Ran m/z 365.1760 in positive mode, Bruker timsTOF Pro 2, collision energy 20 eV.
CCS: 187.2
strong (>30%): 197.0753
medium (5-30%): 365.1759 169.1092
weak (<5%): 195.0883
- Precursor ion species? [M+H]+
- Anyone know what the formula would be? C16H24N6O2S
- Which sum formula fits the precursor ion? C16H25N6O2S+
- Resolved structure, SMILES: Cc1nc(CC(C)C)c(NC(=O)N2CCC(n3cn[nH]c3=O)CC2)s1
